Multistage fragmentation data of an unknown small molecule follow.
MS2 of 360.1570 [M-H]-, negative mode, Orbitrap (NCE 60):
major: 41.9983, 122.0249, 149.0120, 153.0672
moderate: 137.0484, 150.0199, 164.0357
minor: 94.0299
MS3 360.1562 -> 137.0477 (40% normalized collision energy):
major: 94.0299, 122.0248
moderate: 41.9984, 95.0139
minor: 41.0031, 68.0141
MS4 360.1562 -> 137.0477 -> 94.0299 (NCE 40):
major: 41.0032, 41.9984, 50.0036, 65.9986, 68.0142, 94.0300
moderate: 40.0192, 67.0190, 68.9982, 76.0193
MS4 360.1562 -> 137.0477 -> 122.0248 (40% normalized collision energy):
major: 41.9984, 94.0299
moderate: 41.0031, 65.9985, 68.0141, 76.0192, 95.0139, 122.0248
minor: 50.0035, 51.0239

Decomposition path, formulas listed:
C18H22N3O5- -(C11H15N2O3)-> C7H7NO2- -(C2H3O)-> C5H4NO-
C18H22N3O5- -(C11H15N2O3)-> C7H7NO2- -(CH3)-> C6H4NO2-
Deduce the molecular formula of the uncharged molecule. C18H23N3O5
What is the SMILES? C1(=O)N(C(C)C(=O)Nc2ccc(OC)c(OC)c2)C(=O)NC12CCCC2
